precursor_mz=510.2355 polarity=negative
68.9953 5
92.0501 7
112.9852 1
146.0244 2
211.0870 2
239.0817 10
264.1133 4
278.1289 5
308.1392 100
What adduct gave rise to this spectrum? [M+HCOO]-
Molecular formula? C25H31N5O4
Parent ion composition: C26H32N5O6-
What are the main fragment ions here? 308.1392 C18H18N3O2-; 239.0817 C14H11N2O2-; 92.0501 C6H6N-
SMILES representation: C(=Cc1cccc(N2CCOCC2)n1)C(=O)c1ccc(NC(=O)NCCN2CCOCC2)cc1
Instrument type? Orbitrap ID-X
Energy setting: 60% (normalized)
